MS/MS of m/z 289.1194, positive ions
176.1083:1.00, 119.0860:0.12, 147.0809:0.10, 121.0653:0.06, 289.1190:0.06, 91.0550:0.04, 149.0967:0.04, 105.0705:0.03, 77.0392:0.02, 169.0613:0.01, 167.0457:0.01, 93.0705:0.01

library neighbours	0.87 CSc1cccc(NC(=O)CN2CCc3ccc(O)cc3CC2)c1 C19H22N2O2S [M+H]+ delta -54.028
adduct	[M+H]+
formula	C15H16N2O4
precursor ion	C15H17N2O4+
fragments	176.1083 C11H14NO+, 147.0809 C10H11O+, 121.0653 C8H9O+, 119.0860 C9H11+, 91.0550 C7H7+
name	2-[(7-methyl-2,3,4,5-tetrahydro-1,4-benzoxazepin-4-yl)methyl]-1,3-oxazole-4-carboxylic acid
smiles	c1cc(C)cc2c1OCCN(Cc1nc(C(=O)O)co1)C2
instrument	Bruker timsTOF Pro 2
collision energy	stepped 20/40/60 eV
